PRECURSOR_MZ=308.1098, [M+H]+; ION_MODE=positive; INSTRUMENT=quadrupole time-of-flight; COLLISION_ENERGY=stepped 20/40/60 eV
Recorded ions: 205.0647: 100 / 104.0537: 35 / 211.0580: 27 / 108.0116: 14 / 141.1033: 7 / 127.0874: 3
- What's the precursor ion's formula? C11H22N3O3S2+
- Base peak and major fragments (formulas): 211.0580 C6H15N2O2S2+; 205.0647 C7H13N2O3S+; 141.1033 C7H13N2O+; 127.0874 C6H11N2O+; 108.0116 C2H6NO2S+; 104.0537 C4H10NS+
- Peak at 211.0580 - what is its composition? C6H15N2O2S2+
- Chemical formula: C11H21N3O3S2
- How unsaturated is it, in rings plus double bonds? 3
- Annotated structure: C=C(C)CNC(=O)NCCS(=O)(=O)N1CCSCC1
